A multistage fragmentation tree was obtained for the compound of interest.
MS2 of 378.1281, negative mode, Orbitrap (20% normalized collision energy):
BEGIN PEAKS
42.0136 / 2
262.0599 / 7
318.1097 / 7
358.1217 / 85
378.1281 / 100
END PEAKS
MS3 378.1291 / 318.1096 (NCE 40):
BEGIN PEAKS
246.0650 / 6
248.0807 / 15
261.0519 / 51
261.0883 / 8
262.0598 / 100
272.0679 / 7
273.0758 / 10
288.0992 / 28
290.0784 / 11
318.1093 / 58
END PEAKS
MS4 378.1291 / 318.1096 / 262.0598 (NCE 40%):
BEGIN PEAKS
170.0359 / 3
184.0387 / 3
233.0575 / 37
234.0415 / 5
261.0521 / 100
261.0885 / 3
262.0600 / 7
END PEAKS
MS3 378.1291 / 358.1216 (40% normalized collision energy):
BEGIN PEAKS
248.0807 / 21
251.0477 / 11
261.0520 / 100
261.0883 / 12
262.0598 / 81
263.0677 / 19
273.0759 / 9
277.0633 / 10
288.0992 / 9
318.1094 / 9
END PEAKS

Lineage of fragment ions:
C16H15F3N7O-, minus F3H3 gives C16H12N7O-, minus C3H6N gives C13H6N6O-
C16H15F3N7O-, minus FH gives C16H14F2N7O-
Precursor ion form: [M-H]-
Give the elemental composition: C16H16F3N7O
Which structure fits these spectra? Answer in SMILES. c1(Nc2cnc(C#N)cn2)cc(NCC2CNCCO2)c(C(F)(F)F)cn1
